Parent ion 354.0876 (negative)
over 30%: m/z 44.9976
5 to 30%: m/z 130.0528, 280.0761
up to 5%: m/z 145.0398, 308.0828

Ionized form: [M+HCOO]-. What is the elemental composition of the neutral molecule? C12H15N5O3S. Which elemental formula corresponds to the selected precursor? C13H16N5O5S-. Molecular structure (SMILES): Cc1ccc(-n2cnnn2)c(S(=O)(=O)N2CCOCC2)c1. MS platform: Orbitrap ID-X. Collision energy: NCE 15/20/60 merged.
